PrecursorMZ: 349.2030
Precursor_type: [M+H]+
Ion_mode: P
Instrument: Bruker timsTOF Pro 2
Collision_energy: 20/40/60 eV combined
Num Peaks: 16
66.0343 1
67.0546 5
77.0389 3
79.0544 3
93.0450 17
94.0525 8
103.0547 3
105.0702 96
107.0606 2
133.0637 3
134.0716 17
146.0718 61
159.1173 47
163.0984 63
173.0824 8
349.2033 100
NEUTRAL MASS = 348.1950
PRECURSOR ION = C21H25N4O+
FRAGMENTS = 163.0984 C8H11N4+, 159.1173 C12H15+, 146.0718 C8H8N3+, 134.0716 C7H8N3+, 105.0702 C8H9+
DIAGNOSTIC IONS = 77.0389 = phenyl
FORMULA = C21H24N4O
RDBE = 12
GROUPS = amide, benzene ring, pyridine
SMILES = Cc1cccc(C2(C(=O)NCCc3nnc4ccccn34)CCCC2)c1
